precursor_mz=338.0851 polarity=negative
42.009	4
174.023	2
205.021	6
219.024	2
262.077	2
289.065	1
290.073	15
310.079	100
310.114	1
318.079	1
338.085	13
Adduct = [M-H]-
Neutral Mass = 339.0932
Formula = C17H11F2N5O
Groups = benzene ring, aryl fluoride
Smiles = Cc1ccc(-n2nnnc2-c2cnoc2-c2ccc(F)cc2F)cc1
Name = 5-[5-(2,4-difluorophenyl)-4-isoxazolyl]-1-(4-methylphenyl)-1H-tetraazole
Instrument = Orbitrap ID-X
Collision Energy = NCE 20
